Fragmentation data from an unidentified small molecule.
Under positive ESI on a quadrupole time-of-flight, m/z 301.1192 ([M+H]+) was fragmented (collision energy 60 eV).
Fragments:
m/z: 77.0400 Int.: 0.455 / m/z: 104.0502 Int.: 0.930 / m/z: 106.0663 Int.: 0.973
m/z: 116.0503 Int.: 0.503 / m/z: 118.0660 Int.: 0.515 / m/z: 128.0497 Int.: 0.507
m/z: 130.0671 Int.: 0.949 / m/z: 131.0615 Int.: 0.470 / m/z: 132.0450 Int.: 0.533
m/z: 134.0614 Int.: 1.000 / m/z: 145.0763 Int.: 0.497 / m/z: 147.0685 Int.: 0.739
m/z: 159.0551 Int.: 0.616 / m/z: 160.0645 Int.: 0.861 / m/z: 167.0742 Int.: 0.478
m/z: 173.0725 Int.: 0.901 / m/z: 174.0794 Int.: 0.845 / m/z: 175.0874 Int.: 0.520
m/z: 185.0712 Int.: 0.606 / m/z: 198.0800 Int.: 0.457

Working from [M+H]+: M = 301.1192 - 1.0073 = 300.1119 Da.
Against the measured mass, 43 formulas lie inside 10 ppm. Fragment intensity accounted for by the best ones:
C16H16N2O4 +3.1 ppm, 100%
C14H13FN6O -5.2 ppm, 100%
C10H17N6O3P +6.5 ppm, 100%
C16H17ClN4 -7.5 ppm, 95%
C9H13FN8O3 +8.2 ppm, 100%
Coverage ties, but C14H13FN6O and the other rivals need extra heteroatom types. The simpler C16H16N2O4 is right (+3.1 ppm; RDBE 10).
Interpreting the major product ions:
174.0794 C10H10N2O+, loss of C6H7O3
173.0725 C10H9N2O+, loss of C6H8O3
160.0645 C9H8N2O+, loss of C7H9O3
159.0551 C9H7N2O+, loss of C7H10O3
130.0671 C9H8N+, loss of C7H9NO4
The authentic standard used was methyl 2-[(2-methyl-1-oxo-1,2-dihydroisoquinolin-5-yl)carbamoyl]cyclopropane-1-carboxylate, C16H16N2O4, SMILES COC(=O)C1CC1C(=O)Nc1cccc2c(=O)n(C)ccc12.
